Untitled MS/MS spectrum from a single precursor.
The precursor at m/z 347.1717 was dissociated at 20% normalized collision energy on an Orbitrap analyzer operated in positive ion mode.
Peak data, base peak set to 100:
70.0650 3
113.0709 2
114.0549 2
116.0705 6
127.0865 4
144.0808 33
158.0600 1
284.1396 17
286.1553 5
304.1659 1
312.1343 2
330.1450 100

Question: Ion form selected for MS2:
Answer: [M+H]+
Question: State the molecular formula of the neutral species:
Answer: C17H22N4O4
Question: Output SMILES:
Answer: C(CCC(NC(=O)Cn1ccc2c(C)cccc21)C(=O)O)NC(N)=O
